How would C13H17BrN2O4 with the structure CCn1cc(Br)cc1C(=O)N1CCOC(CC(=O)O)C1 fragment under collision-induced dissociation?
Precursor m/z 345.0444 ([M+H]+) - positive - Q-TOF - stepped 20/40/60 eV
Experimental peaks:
93.058:6[C6H7N+] 128.071:4[C6H10NO2+] 143.945:8[C4H3BrN+] 171.940:11[C5H3BrNO+] 171.976:3[C6H7BrN+] 199.971:100[C7H7BrNO+] 345.045:4[C13H18BrN2O4+]
CCS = 168.0
